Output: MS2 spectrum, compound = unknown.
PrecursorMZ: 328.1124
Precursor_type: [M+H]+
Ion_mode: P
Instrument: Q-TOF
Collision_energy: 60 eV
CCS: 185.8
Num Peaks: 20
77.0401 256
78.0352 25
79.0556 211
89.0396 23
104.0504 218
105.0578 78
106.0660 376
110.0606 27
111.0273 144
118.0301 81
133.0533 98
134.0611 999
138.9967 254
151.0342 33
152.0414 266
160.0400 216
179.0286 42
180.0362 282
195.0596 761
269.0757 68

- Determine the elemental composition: C17H17N3O2S
- Can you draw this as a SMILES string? N(C(=O)c1cc2nc(C)ccc2o1)c1nc2c(s1)CCC2(C)C
- Structure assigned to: N-{4,4-dimethyl-4H,5H,6H-cyclopenta[d][1,3]thiazol-2-yl}-5-methylfuro[3,2-b]pyridine-2-carboxamide
